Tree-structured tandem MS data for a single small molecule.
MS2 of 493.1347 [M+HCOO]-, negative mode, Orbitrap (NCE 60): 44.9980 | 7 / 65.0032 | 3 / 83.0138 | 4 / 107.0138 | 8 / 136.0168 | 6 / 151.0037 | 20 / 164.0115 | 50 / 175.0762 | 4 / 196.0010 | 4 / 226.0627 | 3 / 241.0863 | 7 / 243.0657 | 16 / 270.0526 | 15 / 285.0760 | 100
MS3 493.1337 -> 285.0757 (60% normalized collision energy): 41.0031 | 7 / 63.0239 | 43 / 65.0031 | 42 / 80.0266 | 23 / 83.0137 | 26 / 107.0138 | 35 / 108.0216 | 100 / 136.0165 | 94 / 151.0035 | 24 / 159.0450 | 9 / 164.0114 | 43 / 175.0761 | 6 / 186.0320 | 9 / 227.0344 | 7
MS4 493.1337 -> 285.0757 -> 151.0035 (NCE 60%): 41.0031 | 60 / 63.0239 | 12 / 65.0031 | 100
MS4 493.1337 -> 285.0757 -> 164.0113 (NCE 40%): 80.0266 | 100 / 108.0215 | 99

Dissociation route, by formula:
C23H25O12- -(C7H12O7)-> C16H13O5- -(C9H10O)-> C7H3O4-
C23H25O12- -(C7H12O7)-> C16H13O5- -(C8H9O)-> C8H4O4-
formula	C22H24O10
np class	Shikimates and Phenylpropanoids / Flavonoids
smiles	COc1ccc(C2CC(=O)c3c(O)cc(OC4OC(CO)C(O)C(O)C4O)cc3O2)cc1
name	Isosakuranin
reported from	Prunus verecunda, Prunus leveilleana, Prunus serrulata, Prunus cerasoides
